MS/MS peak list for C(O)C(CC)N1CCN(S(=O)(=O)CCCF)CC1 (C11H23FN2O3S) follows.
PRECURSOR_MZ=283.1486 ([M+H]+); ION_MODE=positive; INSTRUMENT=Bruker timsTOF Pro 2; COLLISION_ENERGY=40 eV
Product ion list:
84.069,2 (C4H8N2+)
84.081,2 (C5H10N+)
85.077,19 (C4H9N2+)
86.084,6 (C4H10N2+)
87.092,4 (C4H11N2+)
98.097,9 (C6H12N+)
99.092,8 (C5H11N2+)
104.087,3
127.124,100 (C7H15N2+)
211.092,3 (C7H16FN2O2S+)
Collision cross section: 162.6
